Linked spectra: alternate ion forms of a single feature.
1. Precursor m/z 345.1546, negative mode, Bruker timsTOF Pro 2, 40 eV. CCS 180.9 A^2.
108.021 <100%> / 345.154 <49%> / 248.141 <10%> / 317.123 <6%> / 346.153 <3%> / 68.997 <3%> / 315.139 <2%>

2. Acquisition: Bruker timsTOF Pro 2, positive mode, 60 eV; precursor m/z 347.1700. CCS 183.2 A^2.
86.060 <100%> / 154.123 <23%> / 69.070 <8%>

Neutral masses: 346.1619 from 345.1546 as [M-H]-; 346.1627 from 347.1700 as [M+H]+.
{"formula": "C15H21F3N4O2", "fragments": "from the [M+H]+ precursor, 154.123 C9H16NO+; 86.060 C4H8NO+; 69.070 C5H9+", "smiles": "O=C(Nc1cnn(CC(F)(F)F)c1)C1COCCN1CC1CCC1", "name": "4-(cyclobutylmethyl)-N-[1-(2,2,2-trifluoroethyl)-1H-pyrazol-4-yl]morpholine-3-carboxamide"}
